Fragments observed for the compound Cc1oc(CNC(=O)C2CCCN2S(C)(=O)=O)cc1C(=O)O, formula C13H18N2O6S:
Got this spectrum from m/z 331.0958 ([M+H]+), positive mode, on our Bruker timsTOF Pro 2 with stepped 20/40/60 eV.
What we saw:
70.066;31 (C4H8N+)
93.035;21 (C6H5O+)
111.045;55 (C6H7O2+)
121.029;182 (C7H5O2+)
139.039;999 (C7H7O3+)
148.043;167 (C5H10NO2S+)
313.086;35 (C13H17N2O5S+)
CCS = 172.7
